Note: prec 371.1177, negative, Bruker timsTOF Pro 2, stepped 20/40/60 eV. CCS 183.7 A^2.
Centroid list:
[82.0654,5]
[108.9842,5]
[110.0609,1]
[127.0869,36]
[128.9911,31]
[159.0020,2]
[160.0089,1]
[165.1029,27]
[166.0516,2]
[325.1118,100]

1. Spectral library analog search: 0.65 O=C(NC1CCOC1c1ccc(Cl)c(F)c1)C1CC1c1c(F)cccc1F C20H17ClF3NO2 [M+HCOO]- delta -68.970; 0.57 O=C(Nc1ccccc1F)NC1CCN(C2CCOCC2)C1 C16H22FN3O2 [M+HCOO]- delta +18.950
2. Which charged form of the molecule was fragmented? [M+HCOO]-
3. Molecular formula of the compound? C16H20ClFN2O2
4. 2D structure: C=CCNC(=O)C(C)NC1CCOC1c1ccc(Cl)c(F)c1
5. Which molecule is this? 2-{[2-(4-chloro-3-fluorophenyl)oxolan-3-yl]amino}-N-(prop-2-en-1-yl)propanamide
